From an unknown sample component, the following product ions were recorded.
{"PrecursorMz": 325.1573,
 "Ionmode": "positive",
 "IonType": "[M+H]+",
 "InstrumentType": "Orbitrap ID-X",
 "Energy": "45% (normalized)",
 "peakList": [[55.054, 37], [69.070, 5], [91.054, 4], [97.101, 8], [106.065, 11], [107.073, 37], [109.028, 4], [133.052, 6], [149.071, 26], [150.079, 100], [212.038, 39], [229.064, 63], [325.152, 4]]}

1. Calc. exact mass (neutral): 324.1508
2. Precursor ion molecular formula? C16H25N2O3S+
3. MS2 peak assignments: 229.064 C9H13N2O3S+, 212.038 C9H10NO3S+, 150.079 C8H10N2O+, 149.071 C8H9N2O+, 107.073 C7H9N+, 106.065 C7H8N+, 97.101 C7H13+, 55.054 C4H7+
4. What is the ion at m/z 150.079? C8H10N2O+
5. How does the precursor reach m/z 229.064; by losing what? C7H12
6. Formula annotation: C16H24N2O3S
7. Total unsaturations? 6
8. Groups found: amide; aniline nitrogen; sulfonamide; benzene ring
9. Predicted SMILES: CN(c1ccc(C(=O)NC2CCCCCC2)cc1)S(C)(=O)=O
10. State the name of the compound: N-cycloheptyl-4-[methyl(methylsulfonyl)amino]benzamide
